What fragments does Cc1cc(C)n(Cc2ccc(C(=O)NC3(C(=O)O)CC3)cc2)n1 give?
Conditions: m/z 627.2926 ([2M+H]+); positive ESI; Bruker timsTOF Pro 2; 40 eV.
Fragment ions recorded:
#mz;rel_int
314.150;100
218.085;3
218.080;5
213.102;27
200.073;4
Collision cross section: 245.7
